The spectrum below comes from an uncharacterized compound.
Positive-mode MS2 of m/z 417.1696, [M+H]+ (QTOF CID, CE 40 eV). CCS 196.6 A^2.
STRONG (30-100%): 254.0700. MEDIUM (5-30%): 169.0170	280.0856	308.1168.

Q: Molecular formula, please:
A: C21H25ClN4O3
Q: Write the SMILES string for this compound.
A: Cc1ccnc(OC2CCN(c3ncc(C(=O)N4CCOCC4)cc3Cl)CC2)c1
